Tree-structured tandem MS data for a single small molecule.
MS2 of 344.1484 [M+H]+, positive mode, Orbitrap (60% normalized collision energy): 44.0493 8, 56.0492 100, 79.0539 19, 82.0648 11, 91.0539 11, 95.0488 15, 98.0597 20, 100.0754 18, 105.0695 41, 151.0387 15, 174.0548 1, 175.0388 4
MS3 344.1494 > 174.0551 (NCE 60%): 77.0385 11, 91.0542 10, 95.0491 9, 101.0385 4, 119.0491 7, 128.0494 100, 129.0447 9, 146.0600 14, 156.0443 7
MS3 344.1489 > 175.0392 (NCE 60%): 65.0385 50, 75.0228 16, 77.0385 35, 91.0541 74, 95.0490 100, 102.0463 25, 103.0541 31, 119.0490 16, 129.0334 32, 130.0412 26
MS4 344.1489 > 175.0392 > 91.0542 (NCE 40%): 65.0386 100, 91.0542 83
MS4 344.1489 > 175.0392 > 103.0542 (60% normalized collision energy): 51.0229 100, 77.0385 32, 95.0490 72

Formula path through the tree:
C19H22NO5+ -(C9H14O3)-> C10H8NO2+
C19H22NO5+ -(C9H15NO2)-> C10H7O3+ -(C3O3)-> C7H7+
C19H22NO5+ -(C9H15NO2)-> C10H7O3+ -(C2O3)-> C8H7+
{"formula": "C19H21NO5", "smiles": "O=C(O)c1ccc(OCC(O)CN2CCOc3ccccc3C2)cc1"}
